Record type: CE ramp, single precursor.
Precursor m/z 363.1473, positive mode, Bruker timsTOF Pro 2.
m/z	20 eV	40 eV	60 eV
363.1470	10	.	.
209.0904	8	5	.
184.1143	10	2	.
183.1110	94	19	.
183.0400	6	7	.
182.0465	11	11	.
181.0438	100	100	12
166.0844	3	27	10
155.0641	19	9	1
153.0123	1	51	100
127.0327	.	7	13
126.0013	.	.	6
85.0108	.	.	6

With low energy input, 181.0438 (C8H9N2OS+) is the prominent product ion; with high energy input, 153.0123 (C6H5N2OS+) is.
Adduct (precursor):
[M+H]+
Formula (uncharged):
C15H21F3N4OS
Can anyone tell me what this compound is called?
1-(4-cyclobutyl-1,3-thiazol-2-yl)-3-{[1-(2,2,2-trifluoroethyl)pyrrolidin-3-yl]methyl}urea
Suggested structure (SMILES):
c1sc(NC(=O)NCC2CCN(CC(F)(F)F)C2)nc1C1CCC1
